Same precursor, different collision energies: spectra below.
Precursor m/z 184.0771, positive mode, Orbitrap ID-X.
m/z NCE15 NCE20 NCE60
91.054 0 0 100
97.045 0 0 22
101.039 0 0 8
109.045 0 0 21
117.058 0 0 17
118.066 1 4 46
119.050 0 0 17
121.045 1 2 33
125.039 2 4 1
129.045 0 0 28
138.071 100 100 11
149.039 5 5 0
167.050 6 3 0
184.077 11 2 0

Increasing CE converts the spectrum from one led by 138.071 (C8H9FN+) to one led by 91.054 (C7H7+).
Q: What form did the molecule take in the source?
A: [M+H]+
Q: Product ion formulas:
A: 138.071 C8H9FN+; 121.045 C8H6F+; 119.050 C8H7O+; 118.066 C8H8N+; 117.058 C8H7N+; 109.045 C7H6F+; 97.045 C6H6F+; 91.054 C7H7+
Q: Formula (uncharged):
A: C9H10FNO2
Q: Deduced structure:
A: NC(Cc1ccc(F)cc1)C(=O)O
Q: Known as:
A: p-FLUOROPHENYLALANINE
